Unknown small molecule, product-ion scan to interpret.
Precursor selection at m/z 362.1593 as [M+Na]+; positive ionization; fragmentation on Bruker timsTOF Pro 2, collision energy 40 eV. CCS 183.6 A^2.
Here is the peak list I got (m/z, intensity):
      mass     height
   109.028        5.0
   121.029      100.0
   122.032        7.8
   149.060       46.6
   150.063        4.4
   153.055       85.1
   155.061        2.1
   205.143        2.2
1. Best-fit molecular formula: C18H21N5O2
2. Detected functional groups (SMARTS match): methoxy, aniline nitrogen, benzene ring, pyrazole
3. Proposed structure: COc1ccc(CNc2cncc(-n3nc(C)cc3C)n2)c(OC)c1
4. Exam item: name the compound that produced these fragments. N-[(2,4-dimethoxyphenyl)methyl]-6-(3,5-dimethyl-1H-pyrazol-1-yl)pyrazin-2-amine
